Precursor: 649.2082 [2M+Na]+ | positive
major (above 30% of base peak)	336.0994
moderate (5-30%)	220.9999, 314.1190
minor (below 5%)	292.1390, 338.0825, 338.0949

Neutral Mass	313.1096
Formula	C13H19N3O4S
Instrument	Bruker timsTOF Pro 2
Collision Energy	stepped 20/40/60 eV
Ccs	227.0
